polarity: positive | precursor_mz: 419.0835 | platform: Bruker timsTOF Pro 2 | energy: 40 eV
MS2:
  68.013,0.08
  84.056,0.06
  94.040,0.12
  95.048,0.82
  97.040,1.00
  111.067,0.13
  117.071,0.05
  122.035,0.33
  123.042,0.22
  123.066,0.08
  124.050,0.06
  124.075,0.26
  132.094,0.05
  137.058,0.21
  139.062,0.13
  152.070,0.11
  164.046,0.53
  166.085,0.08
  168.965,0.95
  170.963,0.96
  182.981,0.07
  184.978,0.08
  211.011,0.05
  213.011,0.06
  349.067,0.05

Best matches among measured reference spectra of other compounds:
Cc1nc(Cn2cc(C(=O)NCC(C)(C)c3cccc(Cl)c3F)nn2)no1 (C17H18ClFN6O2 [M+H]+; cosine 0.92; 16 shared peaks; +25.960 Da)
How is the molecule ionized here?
[M+H]+
Determine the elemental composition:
C17H19BrN6O2
Q: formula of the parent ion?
C17H20BrN6O2+
Fragment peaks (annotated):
139.062 C5H7N4O+; 122.035 C5H4N3O+; 97.040 C4H5N2O+
How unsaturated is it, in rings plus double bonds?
11
Please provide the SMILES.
Cc1nc(Cn2cc(C(=O)NCC(C)(C)c3cccc(Br)c3)nn2)no1
Identify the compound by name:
N-[2-(3-bromophenyl)-2-methylpropyl]-1-[(5-methyl-1,2,4-oxadiazol-3-yl)methyl]-1H-1,2,3-triazole-4-carboxamide
